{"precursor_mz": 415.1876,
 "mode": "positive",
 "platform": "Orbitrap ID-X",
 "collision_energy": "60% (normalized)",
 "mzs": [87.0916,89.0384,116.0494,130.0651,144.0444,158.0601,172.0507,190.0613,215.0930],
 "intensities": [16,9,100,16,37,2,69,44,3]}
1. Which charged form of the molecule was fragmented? [M+H]+
2. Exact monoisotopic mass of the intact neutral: 414.1804
3. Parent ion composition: C23H23N6O2+
4. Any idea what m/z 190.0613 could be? C9H8N3O2+
5. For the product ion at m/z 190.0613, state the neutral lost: C14H15N3
6. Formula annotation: C23H22N6O2
7. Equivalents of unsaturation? 16
8. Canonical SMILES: O=C(Cc1c[nH]c2ccccc12)N1CCN(C(=O)c2cc(-c3ccncc3)n[nH]2)CC1
9. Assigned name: 2-(1H-INDOL-3-YL)-1-{4-[5-(PYRIDIN-4-YL)-1H-PYRAZOLE-3-CARBONYL]PIPERAZIN-1-YL}ETHAN-1-ONE
